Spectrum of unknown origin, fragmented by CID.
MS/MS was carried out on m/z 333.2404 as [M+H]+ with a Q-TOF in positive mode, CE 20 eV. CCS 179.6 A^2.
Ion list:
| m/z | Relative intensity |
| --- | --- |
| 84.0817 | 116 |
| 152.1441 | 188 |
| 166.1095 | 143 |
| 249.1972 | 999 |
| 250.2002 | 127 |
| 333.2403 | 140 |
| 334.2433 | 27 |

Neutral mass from [M+H]+: 333.2404 - 1.0073 = 332.2331 Da.
Formula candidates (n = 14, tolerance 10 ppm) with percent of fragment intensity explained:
C14H29FN6O2 -1.4 ppm, 90%
C17H28N6O +2.0 ppm, 98%
C15H33N4O2P -3.0 ppm, 90%
The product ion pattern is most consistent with C17H28N6O (mass error +2.0 ppm, RDBE 7).
Candidate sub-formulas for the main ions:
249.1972 C15H25N2O+, loss of C2H4N4
166.1095 C7H12N5+, loss of C10H17NO
152.1441 C10H18N+, loss of C7H11N5O
84.0817 C5H10N+, loss of C12H19N5O
Assign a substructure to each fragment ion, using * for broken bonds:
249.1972 *CN1CCCC1C(=O)N1CCCC1C1CCCC1
166.1095 *C1CCCN1Cc1nnnn1C
84.0817 *CN1CCCC1*
The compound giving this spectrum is 5-{[(2S)-2-(2-cyclopentylpyrrolidine-1-carbonyl)pyrrolidin-1-yl]methyl}-1-methyl-1H-1,2,3,4-tetrazole, C17H28N6O, SMILES Cn1nnnc1CN1CCCC1C(=O)N1CCCC1C1CCCC1.
